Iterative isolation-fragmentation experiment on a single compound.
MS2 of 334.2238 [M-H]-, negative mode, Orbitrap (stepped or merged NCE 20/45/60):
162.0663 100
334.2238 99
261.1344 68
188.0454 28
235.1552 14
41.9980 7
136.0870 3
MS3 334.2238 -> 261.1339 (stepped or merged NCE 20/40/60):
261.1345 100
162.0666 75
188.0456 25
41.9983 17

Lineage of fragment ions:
C17H28N5O2- -(C4H11N)-> C13H17N4O2-
1. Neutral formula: C17H29N5O2
2. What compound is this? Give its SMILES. CCN(CC)C(=O)Nc1cc(NC(=O)N(CC)CC)c(C)nc1C
